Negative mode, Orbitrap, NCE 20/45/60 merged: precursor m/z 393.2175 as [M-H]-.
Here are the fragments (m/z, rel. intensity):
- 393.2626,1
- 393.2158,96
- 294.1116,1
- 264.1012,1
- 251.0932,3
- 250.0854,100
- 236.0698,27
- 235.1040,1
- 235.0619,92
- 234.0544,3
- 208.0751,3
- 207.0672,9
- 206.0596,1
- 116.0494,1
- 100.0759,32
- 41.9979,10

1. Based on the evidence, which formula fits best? C24H30N2O3
2. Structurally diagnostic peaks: 41.9979 = cyanate
3. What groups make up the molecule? amide, methoxy, benzene ring, indole
4. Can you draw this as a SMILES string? [nH]1cc(C(CNC(=O)CC(C)C)c2ccc(OCC)c(OC)c2)c2ccccc12
